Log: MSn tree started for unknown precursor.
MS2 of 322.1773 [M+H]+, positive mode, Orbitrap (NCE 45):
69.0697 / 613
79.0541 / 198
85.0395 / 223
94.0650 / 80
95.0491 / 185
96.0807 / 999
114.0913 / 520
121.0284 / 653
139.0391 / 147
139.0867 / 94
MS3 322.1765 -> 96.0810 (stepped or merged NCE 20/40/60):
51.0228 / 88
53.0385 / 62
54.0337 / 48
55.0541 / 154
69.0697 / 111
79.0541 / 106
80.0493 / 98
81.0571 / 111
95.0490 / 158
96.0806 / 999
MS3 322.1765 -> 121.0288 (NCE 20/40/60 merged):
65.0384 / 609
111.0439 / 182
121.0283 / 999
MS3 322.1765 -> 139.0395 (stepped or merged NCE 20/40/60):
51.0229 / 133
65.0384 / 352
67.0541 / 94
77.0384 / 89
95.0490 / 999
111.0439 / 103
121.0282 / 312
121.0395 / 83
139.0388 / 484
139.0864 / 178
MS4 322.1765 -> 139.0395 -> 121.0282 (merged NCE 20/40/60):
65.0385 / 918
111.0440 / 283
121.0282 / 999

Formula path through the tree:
C16H24N3O4+ -(C10H14N2O4)-> C6H10N+
C16H24N3O4+ -(C9H19N3O2)-> C7H5O2+
C16H24N3O4+ -(C9H17N3O)-> C7H7O3+ -(H2O)-> C7H5O2+
Formula: C16H23N3O4
Class: Benzenoids > Benzene and substituted derivatives > Benzoic acids and derivatives
Name: gabexate
Smiles: CCOC(=O)c1ccc(OC(=O)CCCCCN=C(N)N)cc1
